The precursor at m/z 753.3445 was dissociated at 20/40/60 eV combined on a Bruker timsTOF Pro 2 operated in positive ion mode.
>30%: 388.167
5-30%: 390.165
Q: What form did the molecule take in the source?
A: [2M+Na]+
Q: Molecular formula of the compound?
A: C18H27N3O3S
